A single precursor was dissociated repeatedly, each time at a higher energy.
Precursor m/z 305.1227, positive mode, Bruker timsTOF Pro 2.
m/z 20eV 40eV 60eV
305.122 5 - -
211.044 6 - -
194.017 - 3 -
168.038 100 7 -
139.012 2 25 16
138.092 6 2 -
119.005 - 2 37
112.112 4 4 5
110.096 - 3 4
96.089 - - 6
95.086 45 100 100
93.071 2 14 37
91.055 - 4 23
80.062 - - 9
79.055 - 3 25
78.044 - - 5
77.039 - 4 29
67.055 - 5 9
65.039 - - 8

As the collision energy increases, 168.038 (C4H5F3N3O+) gives way to 95.086 (C7H11+) as the dominant ion.
ADDUCT: [M+H]+
FRAGMENTS: 168.038 C4H5F3N3O+, 139.012 C3H2F3N2O+, 119.005 C3HF2N2O+, 95.086 C7H11+, 77.039 C6H5+
FORMULA: C12H15F3N4O2
SMILES: O=C(NCc1nc(C(F)(F)F)no1)NC1CCC=CCC1
NAME: 1-(cyclohept-4-en-1-yl)-3-{[3-(trifluoromethyl)-1,2,4-oxadiazol-5-yl]methyl}urea
